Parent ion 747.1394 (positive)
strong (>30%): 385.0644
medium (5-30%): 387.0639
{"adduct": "[2M+Na]+", "formula": "C14H16F2N2O5S", "instrument": "Bruker timsTOF Pro 2", "collision_energy": "20 eV", "ccs": "250.6"}
